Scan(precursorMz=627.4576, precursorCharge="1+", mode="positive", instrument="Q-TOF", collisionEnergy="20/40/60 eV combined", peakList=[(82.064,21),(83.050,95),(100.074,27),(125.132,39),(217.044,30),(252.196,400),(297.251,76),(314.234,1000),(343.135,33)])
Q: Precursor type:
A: [2M+H]+
Q: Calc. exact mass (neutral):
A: 313.2253
Q: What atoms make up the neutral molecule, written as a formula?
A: C17H31NO4
Q: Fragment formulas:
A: 252.196 C15H26NO2+, 125.132 C9H17+, 83.050 C5H7O+
Q: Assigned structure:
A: N(CC1(OCCO)CCOC1)C(=O)C1CC(C)CC(C)(C)C1
